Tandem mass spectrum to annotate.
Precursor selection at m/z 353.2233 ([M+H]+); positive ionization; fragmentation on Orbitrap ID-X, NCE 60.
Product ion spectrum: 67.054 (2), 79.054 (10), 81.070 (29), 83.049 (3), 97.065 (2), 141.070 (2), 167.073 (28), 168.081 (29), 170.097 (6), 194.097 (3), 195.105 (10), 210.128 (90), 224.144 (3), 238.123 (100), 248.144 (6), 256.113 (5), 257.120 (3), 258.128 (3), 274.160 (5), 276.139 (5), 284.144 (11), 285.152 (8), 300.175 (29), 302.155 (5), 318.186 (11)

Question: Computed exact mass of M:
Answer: 352.2151
Question: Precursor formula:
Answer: C22H29N2O2+
Question: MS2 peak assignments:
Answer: 300.175 C22H22N+; 238.123 C16H16NO+; 210.128 C15H16N+
Question: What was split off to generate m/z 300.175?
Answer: H7NO2
Question: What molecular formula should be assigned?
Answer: C22H28N2O2
Question: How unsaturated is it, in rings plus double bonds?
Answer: 10
Question: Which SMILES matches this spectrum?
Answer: CC(C)c1ccc(-c2ccc(NC3CCC(O)CC3)c(C(N)=O)c2)cc1
Question: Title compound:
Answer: Grp94 Inhibitor-1
